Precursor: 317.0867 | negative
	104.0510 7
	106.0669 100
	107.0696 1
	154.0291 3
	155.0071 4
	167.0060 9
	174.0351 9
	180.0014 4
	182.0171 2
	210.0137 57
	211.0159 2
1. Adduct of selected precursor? [M-H]-
2. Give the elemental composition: C17H16ClFN2O
3. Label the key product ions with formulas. 210.0137 C10H6ClFNO-, 180.0014 C9H4ClFN-, 167.0060 C9H5ClF-, 155.0071 C8H5ClF-, 104.0510 C7H6N-
4. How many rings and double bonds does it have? 10
5. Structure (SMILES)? CC(C(=O)NC1CC1c1ccc(Cl)c(F)c1)c1ccncc1
6. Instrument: Bruker timsTOF Pro 2
7. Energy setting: 40 eV
8. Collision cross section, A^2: 175.4
